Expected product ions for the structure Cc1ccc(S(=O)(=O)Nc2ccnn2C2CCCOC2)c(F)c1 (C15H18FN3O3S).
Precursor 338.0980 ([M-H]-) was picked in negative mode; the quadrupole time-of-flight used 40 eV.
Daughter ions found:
109.0463  100 C7H6F-, 129.0590  37, 145.0534  23, 165.0906  37, 169.0653  25, 173.0077  43 C7H6FO2S-, 188.0178  25, 233.0266  94, 234.0341  55 C10H8N3O2S-, 270.1261  28, 318.0927  85 C15H16N3O3S-, 338.0985  48 C15H17FN3O3S-
